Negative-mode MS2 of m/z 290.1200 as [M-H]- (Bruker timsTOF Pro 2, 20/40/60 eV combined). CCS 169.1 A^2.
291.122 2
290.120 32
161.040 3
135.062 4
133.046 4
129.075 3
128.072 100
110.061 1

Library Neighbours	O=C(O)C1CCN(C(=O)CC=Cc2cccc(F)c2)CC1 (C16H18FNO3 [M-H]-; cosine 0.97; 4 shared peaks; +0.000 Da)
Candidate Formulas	C7H20F2N5O3P (+0.3 ppm), C16H18FNO3 (+0.7 ppm), C12H17N7S (+2.3 ppm), C9H15F2N7O2 (+6.0 ppm); 23 CHNOPSFCl formulas within 10 ppm
Formula	C16H18FNO3
Fragments	135.062 C9H8F-, 133.046 C9H6F-, 128.072 C6H10NO2-
Smiles	O=C(CC=Cc1ccc(F)cc1)NC1CCC(C(=O)O)C1
